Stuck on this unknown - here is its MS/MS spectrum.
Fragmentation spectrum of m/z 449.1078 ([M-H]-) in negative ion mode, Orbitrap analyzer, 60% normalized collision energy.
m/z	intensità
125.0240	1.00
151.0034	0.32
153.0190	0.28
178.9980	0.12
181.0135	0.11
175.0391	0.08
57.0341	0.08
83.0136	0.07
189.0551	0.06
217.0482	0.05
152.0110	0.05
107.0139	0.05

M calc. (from [M-H]-): 449.1078 + 1.0073 = 450.1151 Da
Mass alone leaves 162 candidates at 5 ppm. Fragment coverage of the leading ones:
C20H17F3N4O5 -0.1 ppm, 100%
C15H23N4O10P -0.2 ppm, 100%
C18H14N10O5 +0.5 ppm, 100%
C22H23FO7S +0.5 ppm, 100%
C21H22O11 -2.5 ppm, 98%
Candidate C21H22O11 preferred (-2.5 ppm, RDBE 11); candidates such as C18H14N10O5 achieve the same coverage only with more heteroatom kinds.
What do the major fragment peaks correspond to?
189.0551 C11H9O3-, loss of C10H12O8
181.0135 C8H5O5-, loss of C13H16O6
178.9980 C8H3O5-, loss of C13H18O6
175.0391 C10H7O3-, loss of C11H14O8
153.0190 C7H5O4-, loss of C14H16O7
151.0034 C7H3O4-, loss of C14H18O7
125.0240 C6H5O3-, loss of C15H16O8
83.0136 C4H3O2-, loss of C17H18O9
57.0341 C3H5O-, loss of C18H16O10
Record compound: Taxifolin 7-O-rhamnoside [C21H22O11] CC1OC(Oc2cc(O)c3c(c2)OC(c2ccc(O)c(O)c2)C(O)C3=O)C(O)C(O)C1O
Where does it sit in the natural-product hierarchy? Shikimates and Phenylpropanoids; Flavonoids; Dihydroflavonols
Natural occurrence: Hypericum japonicum
